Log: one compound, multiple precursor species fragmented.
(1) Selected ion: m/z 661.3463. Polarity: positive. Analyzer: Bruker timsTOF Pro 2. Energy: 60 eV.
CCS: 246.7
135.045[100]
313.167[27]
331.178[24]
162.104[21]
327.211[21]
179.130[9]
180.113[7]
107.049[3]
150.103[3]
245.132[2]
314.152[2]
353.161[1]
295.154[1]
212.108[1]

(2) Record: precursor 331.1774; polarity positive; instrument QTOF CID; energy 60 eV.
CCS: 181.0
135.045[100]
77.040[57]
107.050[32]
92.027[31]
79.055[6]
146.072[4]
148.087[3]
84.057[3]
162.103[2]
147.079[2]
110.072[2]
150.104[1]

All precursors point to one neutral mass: 330.1695 from 661.3463 as [2M+H]+, 330.1701 from 331.1774 as [M+H]+.
What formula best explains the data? C17H22N4O3
Main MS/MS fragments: from the [2M+H]+ precursor, 331.178 C17H23N4O3+; 313.167 C17H21N4O2+; 179.130 C9H15N4+; 162.104 C9H12N3+; 135.045 C8H7O2+
Any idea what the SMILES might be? COc1ccc(C(=O)NCC2CC(c3nncn3C)CC2O)cc1
